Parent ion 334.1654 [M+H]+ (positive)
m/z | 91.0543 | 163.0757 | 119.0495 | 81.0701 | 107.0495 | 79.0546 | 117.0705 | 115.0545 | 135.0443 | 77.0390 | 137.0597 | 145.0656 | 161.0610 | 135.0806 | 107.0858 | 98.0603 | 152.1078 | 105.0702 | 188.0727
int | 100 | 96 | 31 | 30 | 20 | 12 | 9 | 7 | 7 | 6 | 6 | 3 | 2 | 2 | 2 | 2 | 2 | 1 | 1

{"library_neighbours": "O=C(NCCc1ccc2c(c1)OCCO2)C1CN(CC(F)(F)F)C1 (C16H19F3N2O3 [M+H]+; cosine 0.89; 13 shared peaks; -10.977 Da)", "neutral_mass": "333.1576", "candidate_formulas": "C18H23NO5 (+1.5 ppm), C12H24N5O4P (+4.6 ppm), C16H20FN5O2 (-5.9 ppm); 37 CHNOPSFCl formulas within 10 ppm", "formula": "C18H23NO5", "fragments": "163.0757 C10H11O2+; 119.0495 C8H7O+; 117.0705 C9H9+; 115.0545 C9H7+; 107.0495 C7H7O+; 91.0543 C7H7+; 81.0701 C6H9+; 79.0546 C6H7+", "smiles": "O=C(O)C1CCCC(C(=O)NCCc2ccc3c(c2)OCCO3)C1", "instrument": "Bruker timsTOF Pro 2", "collision_energy": "60 eV", "ccs": "178.8"}
